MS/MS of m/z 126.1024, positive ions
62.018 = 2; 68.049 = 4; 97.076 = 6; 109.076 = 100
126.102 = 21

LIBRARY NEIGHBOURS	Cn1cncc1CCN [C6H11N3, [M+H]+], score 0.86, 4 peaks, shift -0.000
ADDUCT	[M+H]+
FORMULA	C6H11N3
PRECURSOR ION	C6H12N3+
NEUTRAL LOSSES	H3N (ammonia) to 109.076
RDBE	3
NP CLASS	Alkaloids; Histidine alkaloids
SMILES	Cn1cnc(CCN)c1
NAME	1-Methylhistamine
MAIN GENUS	Homo
INSTRUMENT	Orbitrap ID-X
COLLISION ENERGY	NCE 20%
